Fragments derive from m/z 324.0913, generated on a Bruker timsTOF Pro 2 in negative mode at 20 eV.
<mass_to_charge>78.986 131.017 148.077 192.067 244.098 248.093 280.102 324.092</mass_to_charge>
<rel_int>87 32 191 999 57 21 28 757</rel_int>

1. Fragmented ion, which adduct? [M-H]-
2. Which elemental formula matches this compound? C15H19NO5S
3. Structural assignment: CC1(NC(=O)CCc2ccc(C(=O)O)cc2)CCS(=O)(=O)C1
